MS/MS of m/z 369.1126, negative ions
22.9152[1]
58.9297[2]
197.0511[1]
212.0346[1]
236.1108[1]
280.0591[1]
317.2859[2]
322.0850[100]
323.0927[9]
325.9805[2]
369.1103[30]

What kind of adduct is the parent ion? [M-H]-
Give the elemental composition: C19H19ClN4O2
What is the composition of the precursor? C19H18ClN4O2-
Key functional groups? amide, benzene ring, piperidine, imidazole, aryl chloride
Suggested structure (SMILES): Cc1onc(-c2ccccc2Cl)c1C(=O)N1CCC(c2ncc[nH]2)CC1
MS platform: Bruker timsTOF Pro 2
Which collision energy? 20 eV
Collision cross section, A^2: 194.6
